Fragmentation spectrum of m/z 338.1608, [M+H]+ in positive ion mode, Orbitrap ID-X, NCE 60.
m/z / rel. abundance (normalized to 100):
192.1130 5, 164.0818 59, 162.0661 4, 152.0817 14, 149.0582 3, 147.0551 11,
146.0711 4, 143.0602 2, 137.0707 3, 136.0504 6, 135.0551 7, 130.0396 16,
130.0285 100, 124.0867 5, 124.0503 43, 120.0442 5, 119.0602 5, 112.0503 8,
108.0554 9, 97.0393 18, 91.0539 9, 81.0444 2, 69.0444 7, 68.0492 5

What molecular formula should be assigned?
C18H19N5O2
Exam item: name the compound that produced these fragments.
4-CYANO-N-[1-(3-ETHOXYPYRAZIN-2-YL)PYRROLIDIN-3-YL]BENZAMIDE
Can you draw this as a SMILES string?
CCOc1nccnc1N1CCC(NC(=O)c2ccc(C#N)cc2)C1
